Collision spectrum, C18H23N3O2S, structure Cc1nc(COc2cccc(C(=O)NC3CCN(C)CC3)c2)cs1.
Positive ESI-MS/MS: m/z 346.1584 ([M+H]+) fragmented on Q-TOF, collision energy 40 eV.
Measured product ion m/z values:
>30%:
98.097 [C6H12N+], 112.022 [C5H6NS+], 204.049 [C11H10NOS+], 232.043 [C12H10NO2S+]
5-30%:
121.029 [C7H5O2+], 163.022, 176.053 [C10H10NS+], 191.017
